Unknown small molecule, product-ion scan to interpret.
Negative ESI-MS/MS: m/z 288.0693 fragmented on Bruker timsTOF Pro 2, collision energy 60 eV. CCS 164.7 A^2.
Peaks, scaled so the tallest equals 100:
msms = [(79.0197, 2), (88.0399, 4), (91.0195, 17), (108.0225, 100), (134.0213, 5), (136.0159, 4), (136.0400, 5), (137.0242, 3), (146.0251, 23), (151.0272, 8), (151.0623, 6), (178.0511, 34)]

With [M-H]- as the ion type, we get M = 288.0693 + 1.0073 = 289.0766.
Taking C12H13F2NO5 from the 38 candidates at 10 ppm (+1.4 ppm error, RDBE 6).
Assigned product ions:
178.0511 C9H8NO3-, loss of C3H4F2O2
146.0251 C8H4NO2-, loss of C4H8F2O3
136.0400 C7H6NO2-, loss of C5H6F2O3
91.0195 C6H3O-, loss of C6H9F2NO4
88.0399 C3H6NO2-, loss of C9H6F2O3
Cleavage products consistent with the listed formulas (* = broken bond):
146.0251 *NC(=O)c1cccc(OC)c1*
88.0399 *NC(C)C(=O)O
Answer: C12H13F2NO5, COc1cccc(C(=O)NC(C)C(=O)O)c1OC(F)F
